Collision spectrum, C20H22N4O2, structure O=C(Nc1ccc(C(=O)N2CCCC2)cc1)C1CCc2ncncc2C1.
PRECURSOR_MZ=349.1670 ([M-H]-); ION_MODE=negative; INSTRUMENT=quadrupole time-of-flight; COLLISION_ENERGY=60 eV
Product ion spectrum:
strong (>30%): 189.1033 [C11H13N2O-]
medium (5-30%): 92.0509 [C6H6N-] 117.0452 [C7H5N2-] 119.0368 131.0614 [C8H7N2-]
weak (<5%): 120.0452 [C7H6NO-] 135.0561 [C7H7N2O-]
